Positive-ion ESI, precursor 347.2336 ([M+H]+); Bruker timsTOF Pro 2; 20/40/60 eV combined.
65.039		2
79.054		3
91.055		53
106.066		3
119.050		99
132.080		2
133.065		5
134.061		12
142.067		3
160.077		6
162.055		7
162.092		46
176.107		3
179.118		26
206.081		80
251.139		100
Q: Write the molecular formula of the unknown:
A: C20H30N2O3
Q: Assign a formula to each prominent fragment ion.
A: 251.139 C13H19N2O3+, 206.081 C11H12NO3+, 119.050 C8H7O+
Q: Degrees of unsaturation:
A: 7
Q: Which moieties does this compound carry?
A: amide; benzene ring
Q: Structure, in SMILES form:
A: CC(OC1CCCCCC1)C(=O)NCc1cccc(C(=O)N(C)C)c1
